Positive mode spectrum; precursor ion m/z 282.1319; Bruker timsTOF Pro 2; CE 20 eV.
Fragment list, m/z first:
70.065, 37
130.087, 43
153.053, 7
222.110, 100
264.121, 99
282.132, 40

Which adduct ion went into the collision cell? [M+H]+
Deduce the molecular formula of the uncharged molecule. C12H18F3NO3
Precursor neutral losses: H2O (water) to 264.121, C2H4O2 (acetic acid) to 222.110
What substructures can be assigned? carboxylic acid; amide; pyrrolidine; trifluoromethyl
Which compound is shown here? 2-[1-(4,4,4-trifluoro-3,3-dimethylbutanoyl)pyrrolidin-2-yl]acetic acid
Can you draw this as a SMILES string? CC(C)(CC(=O)N1CCCC1CC(=O)O)C(F)(F)F
